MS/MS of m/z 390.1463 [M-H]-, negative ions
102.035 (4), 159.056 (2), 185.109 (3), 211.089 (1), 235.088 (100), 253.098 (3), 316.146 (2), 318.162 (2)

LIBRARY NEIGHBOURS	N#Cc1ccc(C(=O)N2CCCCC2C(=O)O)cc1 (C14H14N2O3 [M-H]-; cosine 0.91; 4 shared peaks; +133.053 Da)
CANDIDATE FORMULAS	C22H21N3O4 (+0.9 ppm), C10H21F4N9OS (+2.5 ppm), C19H28ClF2NOS (-3.2 ppm), C12H27FN3O8P (+4.1 ppm), C14H28ClF2N3O3S (+7.1 ppm); 110 CHNOPSFCl formulas within 10 ppm
FORMULA	C22H21N3O4
FRAGMENTS	235.088 C15H11N2O-, 102.035 C7H4N-
SMILES	Cc1ccc(-c2nnc(-c3ccc(C(=O)N4CCCCC4C(=O)O)cc3)o2)cc1
INSTRUMENT	Bruker timsTOF Pro 2
COLLISION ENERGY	40 eV
CCS	209.8
